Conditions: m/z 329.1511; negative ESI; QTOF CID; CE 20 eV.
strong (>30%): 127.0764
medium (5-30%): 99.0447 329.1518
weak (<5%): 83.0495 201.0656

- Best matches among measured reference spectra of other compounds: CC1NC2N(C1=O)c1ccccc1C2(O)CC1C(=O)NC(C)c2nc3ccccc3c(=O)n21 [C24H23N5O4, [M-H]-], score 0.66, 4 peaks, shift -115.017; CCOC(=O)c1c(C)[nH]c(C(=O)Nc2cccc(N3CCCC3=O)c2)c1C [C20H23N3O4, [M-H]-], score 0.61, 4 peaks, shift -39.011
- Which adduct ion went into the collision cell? [M-H]-
- Neutral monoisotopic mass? 330.1580
- Which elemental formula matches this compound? C18H22N2O4
- Write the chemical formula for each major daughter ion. 127.0764 C7H11O2-, 99.0447 C5H7O2-
- Key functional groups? ester; amide; lactam; benzene ring
- Candidate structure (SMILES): CCOC(=O)C1(C(=O)Nc2cccc(N3CCCC3=O)c2)CCC1
